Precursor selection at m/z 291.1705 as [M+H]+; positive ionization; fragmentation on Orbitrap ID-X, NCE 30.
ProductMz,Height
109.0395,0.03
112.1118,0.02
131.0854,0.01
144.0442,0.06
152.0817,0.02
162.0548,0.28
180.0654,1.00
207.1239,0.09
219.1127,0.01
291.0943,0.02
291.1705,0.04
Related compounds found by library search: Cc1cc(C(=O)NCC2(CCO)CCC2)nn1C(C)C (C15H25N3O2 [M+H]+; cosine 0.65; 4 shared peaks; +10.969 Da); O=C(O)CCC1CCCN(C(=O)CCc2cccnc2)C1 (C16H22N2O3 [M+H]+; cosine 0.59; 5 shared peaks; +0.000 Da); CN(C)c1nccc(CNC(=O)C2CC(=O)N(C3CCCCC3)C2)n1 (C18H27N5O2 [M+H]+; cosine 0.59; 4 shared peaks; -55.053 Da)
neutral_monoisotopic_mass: 290.1630
Which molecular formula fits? C16H22N2O3
Which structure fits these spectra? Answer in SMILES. CC1CN(C(=O)c2cccn(C3CC3)c2=O)C(C)C(C)O1
